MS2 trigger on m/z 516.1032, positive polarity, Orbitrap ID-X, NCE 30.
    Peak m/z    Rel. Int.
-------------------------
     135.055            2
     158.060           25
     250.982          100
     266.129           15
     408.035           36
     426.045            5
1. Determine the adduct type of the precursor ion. [M+H]+
2. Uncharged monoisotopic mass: 515.0957
3. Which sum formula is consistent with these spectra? C26H22BrN5O2
4. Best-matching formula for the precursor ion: C26H23BrN5O2+
5. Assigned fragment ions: 408.035 C20H15BrN3O2+, 266.129 C16H16N3O+, 250.982 C10H8BrN2O+, 158.060 C10H8NO+
6. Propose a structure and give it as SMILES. c1(N(CC#C)Cc2cc3c(=O)nc(C)[nH]c3cc2Br)ccc(C(=O)NCc2cccnc2)cc1
